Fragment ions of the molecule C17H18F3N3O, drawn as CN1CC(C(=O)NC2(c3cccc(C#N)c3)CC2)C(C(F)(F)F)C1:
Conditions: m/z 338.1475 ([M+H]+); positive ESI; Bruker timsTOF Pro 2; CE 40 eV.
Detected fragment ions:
        Mass    intensity
     109.026            5
     112.056            6
     115.055           10
     116.051            5
     137.021           15
     142.066           16
     150.053            4
     152.069          100
     159.092            7
     171.092            6
     180.064           19
